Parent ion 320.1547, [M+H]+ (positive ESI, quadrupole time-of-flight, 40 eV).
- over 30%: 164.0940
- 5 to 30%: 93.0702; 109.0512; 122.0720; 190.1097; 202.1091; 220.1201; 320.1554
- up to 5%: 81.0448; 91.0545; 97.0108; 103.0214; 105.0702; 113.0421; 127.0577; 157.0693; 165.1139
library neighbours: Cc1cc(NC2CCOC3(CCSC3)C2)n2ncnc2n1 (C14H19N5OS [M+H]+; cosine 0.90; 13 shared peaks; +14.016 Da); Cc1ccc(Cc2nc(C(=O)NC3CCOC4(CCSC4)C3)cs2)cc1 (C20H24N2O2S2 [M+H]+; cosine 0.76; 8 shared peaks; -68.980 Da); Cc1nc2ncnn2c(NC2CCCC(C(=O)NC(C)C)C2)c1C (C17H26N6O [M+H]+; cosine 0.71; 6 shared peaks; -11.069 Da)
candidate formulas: C15H21N5OS (+2.3 ppm), C11H21N5O6 (-5.5 ppm), C10H21F4N5S (+6.4 ppm); 32 CHNOPSFCl formulas within 10 ppm
formula: C15H21N5OS
smiles: n1cnc2nc(C)c(C)c(NC3CCOC4(CCSC4)C3)n12
name: 5,6-dimethyl-N-{6-oxa-2-thiaspiro[4.5]decan-9-yl}-[1,2,4]triazolo[1,5-a]pyrimidin-7-amine
